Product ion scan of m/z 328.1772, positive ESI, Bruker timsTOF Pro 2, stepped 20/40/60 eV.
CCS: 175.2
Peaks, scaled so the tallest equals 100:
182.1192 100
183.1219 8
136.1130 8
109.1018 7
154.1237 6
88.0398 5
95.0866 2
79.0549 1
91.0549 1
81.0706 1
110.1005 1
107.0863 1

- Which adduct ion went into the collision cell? [M+H]+
- Elemental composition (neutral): C17H21N5O2
- Structure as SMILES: O=C(O)C1CC2CCCCC2N1Cc1nnnn1-c1ccccc1
